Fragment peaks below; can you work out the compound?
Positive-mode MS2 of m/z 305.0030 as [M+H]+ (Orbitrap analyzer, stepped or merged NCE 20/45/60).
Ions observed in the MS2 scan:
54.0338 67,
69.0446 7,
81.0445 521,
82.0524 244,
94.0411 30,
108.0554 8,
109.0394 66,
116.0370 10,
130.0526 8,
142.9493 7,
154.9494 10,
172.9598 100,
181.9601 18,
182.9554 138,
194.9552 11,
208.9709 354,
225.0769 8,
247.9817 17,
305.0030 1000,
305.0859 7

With [M+H]+ as the ion type, we get M = 305.0030 - 1.0073 = 303.9957.
Allowing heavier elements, C12H9BrN4O fits at -0.8 ppm (RDBE 10).
What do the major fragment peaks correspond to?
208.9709 C8H6BrN2+, loss of C4H4N2O
82.0524 C4H6N2+, loss of C8H4BrN2O
81.0445 C4H5N2+, loss of C8H5BrN2O
Annotated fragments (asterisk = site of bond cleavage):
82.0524 *Cn1ccnc1
81.0445 *Cn1ccnc1
Structure: Brc1cccc(-c2noc(Cn3ccnc3)n2)c1 (C12H9BrN4O).
